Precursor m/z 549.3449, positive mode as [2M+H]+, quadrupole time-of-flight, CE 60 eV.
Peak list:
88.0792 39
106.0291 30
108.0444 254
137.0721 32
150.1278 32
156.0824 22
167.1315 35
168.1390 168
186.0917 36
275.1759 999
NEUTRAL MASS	274.1681
PRECURSOR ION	C32H45N4O4+
FRAGMENTS	275.1759 C16H23N2O2+; 186.0917 C12H12NO+; 168.1390 C10H18NO+; 137.0721 C7H9N2O+; 108.0444 C6H6NO+
FORMULA	C16H22N2O2
RDBE	7
GROUPS	amide; pyridine; morpholine
SMILES	n1cccc(C(=O)N2CC(C)(C)OC3(CCCC3)C2)c1
